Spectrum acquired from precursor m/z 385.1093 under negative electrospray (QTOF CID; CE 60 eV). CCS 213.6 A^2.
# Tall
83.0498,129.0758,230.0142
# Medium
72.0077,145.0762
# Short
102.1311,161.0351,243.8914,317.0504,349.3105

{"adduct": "[M-H]-", "neutral_mass": "386.1164", "formula": "C18H24Cl2N2O3", "smiles": "CCC(CC)(NC(=O)C1CCC(C(=O)O)NC1)c1ccc(Cl)c(Cl)c1", "name": "5-{[3-(3,4-dichlorophenyl)pentan-3-yl]carbamoyl}piperidine-2-carboxylic acid"}
